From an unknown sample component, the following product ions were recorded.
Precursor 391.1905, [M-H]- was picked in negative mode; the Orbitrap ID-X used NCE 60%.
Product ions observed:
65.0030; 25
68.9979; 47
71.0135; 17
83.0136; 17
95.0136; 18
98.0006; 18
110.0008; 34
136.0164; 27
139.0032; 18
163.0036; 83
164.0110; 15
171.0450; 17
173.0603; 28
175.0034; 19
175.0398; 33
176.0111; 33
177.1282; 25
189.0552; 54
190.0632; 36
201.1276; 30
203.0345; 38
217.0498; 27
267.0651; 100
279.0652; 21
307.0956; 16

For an [M-H]- ion, the uncharged species has mass 391.1905 + 1.0073 = 392.1978 Da.
5 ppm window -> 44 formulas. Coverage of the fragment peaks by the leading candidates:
C19H29N4O3P +0.1 ppm, 74%
C20H29ClN4O2 -0.3 ppm, 72%
C18H25FN6O3 +1.4 ppm, 68%
C23H30F2OS -2.0 ppm, 80%
C25H28O4 -2.5 ppm, 100%
C23H30F2OS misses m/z 68.9979; C25H28O4 gets it as C3HO2-.
Result: C25H28O4 explains the most MS/MS signal at -2.5 ppm, RDBE 12.
Fragment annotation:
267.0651 C16H11O4-, loss of C9H16
203.0345 C11H7O4-, loss of C14H20
189.0552 C11H9O3-, loss of C14H18O
163.0036 C8H3O4-, loss of C17H24
68.9979 C3HO2-, loss of C22H26O2
For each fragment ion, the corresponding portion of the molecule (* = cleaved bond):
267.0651 *Cc1c(O)cc(O)c2c1OC(c1ccccc1)CC2=O
Solution: 8-[(2E)-3,7-dimethylocta-2,6-dienyl]-5,7-dihydroxy-2-phenyl-2,3-dihydrochromen-4-one (C25H28O4), SMILES CC(C)=CCCC(C)=CCc1c(O)cc(O)c2c1OC(c1ccccc1)CC2=O.
Biosynthetic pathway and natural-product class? Shikimates and Phenylpropanoids / Flavonoids / Flavanones
Known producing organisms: Helichrysum hyphocephalum, Boesenbergia rotunda
